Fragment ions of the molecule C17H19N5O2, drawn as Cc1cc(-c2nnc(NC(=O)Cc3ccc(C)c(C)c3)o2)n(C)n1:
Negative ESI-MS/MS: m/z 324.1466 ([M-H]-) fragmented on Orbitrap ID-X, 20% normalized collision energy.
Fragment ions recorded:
<peaks>
135.0669 | 7 <C6H7N4->
163.0618 | 11 <C7H7N4O->
178.0725 | 32 <C7H8N5O->
187.0868 | 28
324.1456 | 100 <C17H18N5O2->
</peaks>
